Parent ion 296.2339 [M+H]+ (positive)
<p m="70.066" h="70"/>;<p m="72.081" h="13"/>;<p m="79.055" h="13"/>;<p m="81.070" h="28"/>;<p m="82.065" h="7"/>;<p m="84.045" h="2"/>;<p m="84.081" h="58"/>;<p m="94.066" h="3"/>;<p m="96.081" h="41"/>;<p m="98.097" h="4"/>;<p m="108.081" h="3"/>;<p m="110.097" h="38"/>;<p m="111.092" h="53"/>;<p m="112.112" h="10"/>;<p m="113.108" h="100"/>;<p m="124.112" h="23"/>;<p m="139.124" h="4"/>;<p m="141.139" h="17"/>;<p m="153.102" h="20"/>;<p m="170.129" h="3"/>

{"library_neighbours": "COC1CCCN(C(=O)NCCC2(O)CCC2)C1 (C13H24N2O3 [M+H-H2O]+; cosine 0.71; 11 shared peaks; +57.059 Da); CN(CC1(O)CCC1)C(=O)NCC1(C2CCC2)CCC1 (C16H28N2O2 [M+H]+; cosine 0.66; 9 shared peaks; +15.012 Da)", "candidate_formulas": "C9H29N9S (-0.1 ppm), C13H30FN3O3 (-1.7 ppm), C16H29N3O2 (+2.2 ppm), C11H30ClN7 (+5.1 ppm), C9H26FN9O (+7.4 ppm)", "formula": "C16H29N3O2", "fragments": "124.112 C8H14N+, 113.108 C6H13N2+, 111.092 C6H11N2+, 110.097 C7H12N+, 96.081 C6H10N+, 84.081 C5H10N+, 81.070 C6H9+, 70.066 C4H8N+", "smiles": "CC(C)CCC(=O)NCC(=O)N1CCC(N2CCCC2)C1", "instrument": "Bruker timsTOF Pro 2", "collision_energy": "60 eV", "ccs": "170.3"}
